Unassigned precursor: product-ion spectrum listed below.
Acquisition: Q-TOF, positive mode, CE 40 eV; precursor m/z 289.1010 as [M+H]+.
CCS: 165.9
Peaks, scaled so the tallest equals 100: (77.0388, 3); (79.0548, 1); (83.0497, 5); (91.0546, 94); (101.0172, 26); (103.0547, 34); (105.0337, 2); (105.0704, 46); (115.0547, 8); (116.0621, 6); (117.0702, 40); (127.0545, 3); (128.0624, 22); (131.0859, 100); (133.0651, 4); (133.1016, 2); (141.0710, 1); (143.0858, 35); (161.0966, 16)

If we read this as [M+H]+, the neutral should be 289.1010 - 1.0073 = 288.0937 Da.
Within 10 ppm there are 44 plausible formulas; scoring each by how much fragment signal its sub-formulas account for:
C15H16N2O2S +1.6 ppm, 100%
C12H17FN2O3S -2.3 ppm, 99%
C20H13FO -4.6 ppm, 94%
C8H13FN8OS +7.0 ppm, 100%
Fragment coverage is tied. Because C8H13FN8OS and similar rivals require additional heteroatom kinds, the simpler C15H16N2O2S is chosen (+1.6 ppm; RDBE 9).
Breaking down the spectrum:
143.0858 C11H11+, loss of C4H6N2O2S
131.0859 C10H11+, loss of C5H6N2O2S
117.0702 C9H9+, loss of C6H8N2O2S
105.0704 C8H9+, loss of C7H8N2O2S
91.0546 C7H7+, loss of C8H10N2O2S
Compound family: Benzene and substituted derivatives
So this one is 4-phenyl-N-(1,3-thiazol-2-yl)oxane-4-carboxamide, C15H16N2O2S, with SMILES O=C(Nc1nccs1)C1(c2ccccc2)CCOCC1.
